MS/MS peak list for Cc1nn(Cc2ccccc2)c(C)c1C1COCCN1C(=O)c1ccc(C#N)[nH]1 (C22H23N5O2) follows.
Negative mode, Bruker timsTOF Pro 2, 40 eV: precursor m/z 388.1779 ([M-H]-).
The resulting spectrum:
Large, over 30%	91.0312 [C5H3N2-]	135.0203
Medium, 5 to 30%	90.0231 [C5H2N2-]	118.0174	136.0641	160.0518 [C8H6N3O-]	388.1801 [C22H22N5O2-]
Small, up to 5%	104.0390 [C6H4N2-]	130.0405 [C7H4N3-]	249.1018	344.1547 [C20H18N5O-]	358.1687 [C21H20N5O-]
CCS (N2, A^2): 198.7
